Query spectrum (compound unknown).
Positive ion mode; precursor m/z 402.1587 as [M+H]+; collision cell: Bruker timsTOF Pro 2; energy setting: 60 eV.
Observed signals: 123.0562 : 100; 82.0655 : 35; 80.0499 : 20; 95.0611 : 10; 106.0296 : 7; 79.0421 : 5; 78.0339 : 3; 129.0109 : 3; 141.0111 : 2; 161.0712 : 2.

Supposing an [M+H]+ ion, M works out to 402.1587 - 1.0073 = 401.1514 Da.
formula_candidates=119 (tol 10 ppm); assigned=C21H24ClN3O3; error=+2.0 ppm; rdbe=11
Explaining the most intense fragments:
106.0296 C6H4NO+, loss of C15H21ClN2O2
95.0611 C5H7N2+, loss of C16H18ClNO3
82.0655 C5H8N+, loss of C16H17ClN2O3
80.0499 C5H6N+, loss of C16H19ClN2O3
79.0421 C5H5N+, loss of C16H20ClN2O3
Annotation: CC(C)(Oc1ccc(Cl)cc1)C(=O)N1CCC(NC(=O)c2ccncc2)CC1, C21H24ClN3O3
